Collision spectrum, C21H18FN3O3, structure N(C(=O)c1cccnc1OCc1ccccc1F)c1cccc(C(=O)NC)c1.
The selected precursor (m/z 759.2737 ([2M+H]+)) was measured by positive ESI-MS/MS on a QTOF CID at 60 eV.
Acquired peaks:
122.0241, int 100 C6H4NO2+; 109.0453, int 61 C7H6F+; 163.0872, int 17; 202.1030, int 13; 305.1084, int 13 C19H14FN2O+; 331.0880, int 12 C20H12FN2O2+; 120.0446, int 7 C7H6NO+; 228.0823, int 6; 94.0293, int 2 C5H4NO+; 213.0666, int 2
CCS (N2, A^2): 257.2
